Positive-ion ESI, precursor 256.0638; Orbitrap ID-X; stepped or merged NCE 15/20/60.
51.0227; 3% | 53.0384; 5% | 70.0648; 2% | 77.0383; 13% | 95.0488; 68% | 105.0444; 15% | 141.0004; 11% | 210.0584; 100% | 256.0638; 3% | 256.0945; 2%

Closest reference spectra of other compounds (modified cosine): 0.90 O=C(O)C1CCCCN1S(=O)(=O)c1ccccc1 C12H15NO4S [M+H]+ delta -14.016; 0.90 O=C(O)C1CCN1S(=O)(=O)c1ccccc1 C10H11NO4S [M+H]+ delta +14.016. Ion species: [M+H]+. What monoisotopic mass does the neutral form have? 255.0565. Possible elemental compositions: C11H13NO4S (0.0 ppm), C14H10ClN3 (+0.8 ppm), C9H7F2N5O2 (-1.0 ppm), C6H14ClN5O2S (+3.3 ppm); 10 CHNOPSFCl formulas within 5 ppm. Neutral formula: C11H13NO4S. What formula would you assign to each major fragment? 210.0584 C10H12NO2S+, 141.0004 C6H5O2S+, 77.0383 C6H5+, 53.0384 C4H5+. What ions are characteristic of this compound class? 77.0383 = phenyl; 70.0648 = pyrrolinium (proline/pyrrolidine immonium). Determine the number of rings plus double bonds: 6. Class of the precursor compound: Carboxylic acids and derivatives. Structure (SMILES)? C(=O)(O)C1CCCN1S(=O)(=O)c1ccccc1. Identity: (2R)-1-(benzenesulfonyl)pyrrolidine-2-carboxylic acid.
